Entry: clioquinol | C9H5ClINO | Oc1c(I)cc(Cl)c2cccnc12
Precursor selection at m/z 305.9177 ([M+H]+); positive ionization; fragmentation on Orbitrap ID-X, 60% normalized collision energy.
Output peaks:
+++ (above 30% of base peak)	151.018	179.013
+ (below 5%)	116.049
